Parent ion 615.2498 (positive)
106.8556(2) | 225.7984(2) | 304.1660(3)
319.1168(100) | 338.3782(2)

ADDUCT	[2M+Na]+
NEUTRAL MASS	296.1292
FORMULA	C15H21ClN2O2
INSTRUMENT	Bruker timsTOF Pro 2
COLLISION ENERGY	stepped 20/40/60 eV
CCS	239.5
